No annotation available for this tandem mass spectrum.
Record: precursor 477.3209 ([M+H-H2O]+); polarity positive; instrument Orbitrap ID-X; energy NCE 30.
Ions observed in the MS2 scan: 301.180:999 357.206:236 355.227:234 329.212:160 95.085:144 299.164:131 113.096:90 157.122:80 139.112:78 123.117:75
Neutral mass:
494.3244
Formula, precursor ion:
C28H45O6+
Identify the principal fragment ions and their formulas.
357.206 C22H29O4+, 355.227 C23H31O3+, 329.212 C21H29O3+, 301.180 C19H25O3+, 299.164 C19H23O3+, 157.122 C9H17O2+, 113.096 C7H13O+, 95.085 C7H11+
What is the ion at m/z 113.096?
C7H13O+
m/z 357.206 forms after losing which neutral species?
C6H16O2
Based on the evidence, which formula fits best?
C28H46O7
Double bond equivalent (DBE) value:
6
To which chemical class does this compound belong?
Steroids and steroid derivatives / Bile acids, alcohols and derivatives
Compound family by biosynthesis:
Terpenoids / Steroids / Ecdysteroids
Present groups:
ketone; alcohol; steroid-type tetracycle
2D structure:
CC(C)C(C)(O)CC(O)C(C)(O)C1CCC2(O)C3=CC(=O)C4CC(O)C(O)CC4(C)C3CCC12C
Chemical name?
Panuosterone
